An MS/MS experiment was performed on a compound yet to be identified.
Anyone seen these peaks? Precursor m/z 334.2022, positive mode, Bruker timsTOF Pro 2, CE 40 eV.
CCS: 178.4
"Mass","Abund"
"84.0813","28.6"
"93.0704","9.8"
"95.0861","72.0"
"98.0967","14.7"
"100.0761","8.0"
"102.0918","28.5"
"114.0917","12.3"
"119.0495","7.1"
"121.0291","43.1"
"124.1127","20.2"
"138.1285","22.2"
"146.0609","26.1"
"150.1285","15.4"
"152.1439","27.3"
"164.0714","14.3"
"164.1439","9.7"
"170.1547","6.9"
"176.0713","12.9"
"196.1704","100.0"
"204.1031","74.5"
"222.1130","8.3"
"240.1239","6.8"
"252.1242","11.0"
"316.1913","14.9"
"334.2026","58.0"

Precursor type [M+H]+; M(neutral) = 334.2022 - 1.0073 = 333.1949 Da.
Filtering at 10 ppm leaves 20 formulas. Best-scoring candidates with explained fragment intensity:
C19H27NO4 +2.7 ppm, 100%
C17H29F2NOS +3.4 ppm, 70%
C17H24FN5O -4.7 ppm, 69%
C14H28ClN5O2 +5.3 ppm, 70%
Chosen: C19H27NO4. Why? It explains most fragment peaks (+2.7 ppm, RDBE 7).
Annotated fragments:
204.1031 C12H14NO2+, loss of C7H14O2
196.1704 C12H22NO+, loss of C7H6O3
152.1439 C10H18N+, loss of C9H10O4
146.0609 C9H8NO+, loss of C10H20O3
138.1285 C9H16N+, loss of C10H12O4
121.0291 C7H5O2+, loss of C12H23NO2
102.0918 C5H12NO+, loss of C14H16O3
95.0861 C7H11+, loss of C12H17NO4
84.0813 C5H10N+, loss of C14H18O4
These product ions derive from CC1CN(CCOc2ccccc2C(=O)O)CC2(CCCCC2)O1, molecular formula C19H27NO4.
